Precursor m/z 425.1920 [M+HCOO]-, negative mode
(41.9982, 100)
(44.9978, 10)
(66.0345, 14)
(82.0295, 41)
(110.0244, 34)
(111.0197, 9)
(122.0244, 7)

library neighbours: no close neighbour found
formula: C19H28N2O6
rdbe: 7
smiles: CC(C)=CCCC(C)=CCOCC1OC(n2ccc(=O)[nH]c2=O)C(O)C1O
name: Simamycin
instrument: Orbitrap ID-X
collision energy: NCE 60
